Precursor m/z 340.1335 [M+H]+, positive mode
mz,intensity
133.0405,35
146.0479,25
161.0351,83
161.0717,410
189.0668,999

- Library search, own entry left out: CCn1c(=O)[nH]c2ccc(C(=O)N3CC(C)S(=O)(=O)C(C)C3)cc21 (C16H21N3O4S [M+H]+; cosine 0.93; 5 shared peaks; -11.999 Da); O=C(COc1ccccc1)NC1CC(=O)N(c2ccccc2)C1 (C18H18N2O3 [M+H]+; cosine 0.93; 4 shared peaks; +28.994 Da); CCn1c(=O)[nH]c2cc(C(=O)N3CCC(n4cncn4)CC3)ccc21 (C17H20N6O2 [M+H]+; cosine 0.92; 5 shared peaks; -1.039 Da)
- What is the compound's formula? C15H21N3O4S
- Unsaturation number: 7
- Molecular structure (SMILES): CCn1c(=O)[nH]c2ccc(C(=O)N(C)CCS(=O)(=O)CC)cc21
- Name: N-[2-(ethanesulfonyl)ethyl]-3-ethyl-N-methyl-2-oxo-2,3-dihydro-1H-1,3-benzodiazole-5-carboxamide
- Instrument: Bruker timsTOF Pro 2
- Energy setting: 40 eV
- Collision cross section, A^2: 179.7
